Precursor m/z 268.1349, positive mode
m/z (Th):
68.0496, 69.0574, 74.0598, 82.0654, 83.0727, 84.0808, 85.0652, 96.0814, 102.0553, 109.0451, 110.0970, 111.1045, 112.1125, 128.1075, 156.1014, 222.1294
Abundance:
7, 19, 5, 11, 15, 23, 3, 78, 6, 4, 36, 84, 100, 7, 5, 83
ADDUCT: [M+H]+
NEUTRAL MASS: 267.1271
FORMULA: C14H18FNO3
FRAGMENTS: 222.1294 C13H17FNO+; 112.1125 C7H14N+; 111.1045 C7H13N+; 110.0970 C7H12N+; 96.0814 C6H10N+
NEUTRAL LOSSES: CH2O2 (formic acid (or H2O + CO)) to 222.1294
DIAGNOSTIC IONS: 84.0808 = tetrahydropyridinium (piperidine type)
SMILES: CC(C(=O)O)N1CCC(Oc2ccc(F)cc2)CC1
INSTRUMENT: Bruker timsTOF Pro 2
COLLISION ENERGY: 40 eV
CCS: 163.0
